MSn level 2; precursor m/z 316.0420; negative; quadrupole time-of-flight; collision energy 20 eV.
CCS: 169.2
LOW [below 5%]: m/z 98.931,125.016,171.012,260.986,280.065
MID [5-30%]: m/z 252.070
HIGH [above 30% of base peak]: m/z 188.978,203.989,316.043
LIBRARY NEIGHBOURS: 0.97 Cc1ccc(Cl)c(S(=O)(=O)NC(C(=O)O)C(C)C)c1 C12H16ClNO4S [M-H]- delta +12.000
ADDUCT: [M-H]-
CANDIDATE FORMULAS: C13H16ClNO4S (+1.3 ppm), C10H18F2NO2PS2 (+2.6 ppm), C11H12FN3O5S (+3.5 ppm), C13H10F3NO5 (-5.8 ppm), C9H12ClN7O2S (+9.8 ppm); 74 CHNOPSFCl formulas within 10 ppm
FORMULA: C13H16ClNO4S
SMILES: C=C(C)CC(NS(=O)(=O)c1ccc(C)cc1Cl)C(=O)O
